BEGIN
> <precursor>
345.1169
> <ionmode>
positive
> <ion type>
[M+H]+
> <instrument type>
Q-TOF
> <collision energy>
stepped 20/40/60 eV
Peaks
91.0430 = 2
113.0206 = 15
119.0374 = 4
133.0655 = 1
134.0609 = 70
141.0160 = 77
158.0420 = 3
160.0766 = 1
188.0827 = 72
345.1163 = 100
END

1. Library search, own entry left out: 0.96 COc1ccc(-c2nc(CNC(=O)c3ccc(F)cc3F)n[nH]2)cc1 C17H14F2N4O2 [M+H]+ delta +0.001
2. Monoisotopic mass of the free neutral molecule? 344.1085
3. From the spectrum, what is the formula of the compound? C17H14F2N4O2
4. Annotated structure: n1c(CNC(=O)c2c(F)cccc2F)n[nH]c1-c1ccc(OC)cc1
